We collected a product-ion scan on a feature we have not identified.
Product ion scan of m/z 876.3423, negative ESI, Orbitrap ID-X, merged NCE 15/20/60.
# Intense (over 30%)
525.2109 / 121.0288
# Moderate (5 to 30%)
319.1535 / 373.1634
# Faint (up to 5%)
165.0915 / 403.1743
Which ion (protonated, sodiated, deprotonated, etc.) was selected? [M+HCOO]-. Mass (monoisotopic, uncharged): 831.3466. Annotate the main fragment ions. 525.2109 C29H33O9-; 319.1535 C18H23O5-; 121.0288 C7H5O2-. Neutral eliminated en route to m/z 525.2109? C17H21NO7. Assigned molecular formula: C45H53NO14. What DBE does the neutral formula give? 20. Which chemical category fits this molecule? Diterpenoids. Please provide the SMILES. CC=C(C)C(=O)NC(c1ccccc1)C(O)C(=O)OC1CC2(O)C(OC(=O)c3ccccc3)C3C4(OC(C)=O)COC4CC(O)C3(C)C(=O)C(OC(C)=O)C(=C1C)C2(C)C. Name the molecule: Cephalomannine.
